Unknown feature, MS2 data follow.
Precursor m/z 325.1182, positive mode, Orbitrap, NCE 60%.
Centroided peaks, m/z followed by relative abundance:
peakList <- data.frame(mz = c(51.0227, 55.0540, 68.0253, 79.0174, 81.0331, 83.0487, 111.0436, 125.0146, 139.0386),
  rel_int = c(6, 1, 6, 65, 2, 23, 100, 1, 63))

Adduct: [M+H]+
Formula: C18H16N2O4
Groups: ester; methoxy; benzene ring; furan; pyrimidine
Smiles: COC(=O)c1ccc(Cn2cnc(-c3ccc(C)cc3)cc2=O)o1
